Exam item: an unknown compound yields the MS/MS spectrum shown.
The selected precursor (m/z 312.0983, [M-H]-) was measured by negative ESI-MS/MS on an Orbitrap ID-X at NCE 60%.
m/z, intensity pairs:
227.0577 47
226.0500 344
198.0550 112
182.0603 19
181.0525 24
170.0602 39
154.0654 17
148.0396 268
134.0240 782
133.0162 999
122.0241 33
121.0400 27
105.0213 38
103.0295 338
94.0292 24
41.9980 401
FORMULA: C16H15N3O4
SMILES: COc1cc(C=NNC(=O)c2ccncc2)ccc1OC(C)=O
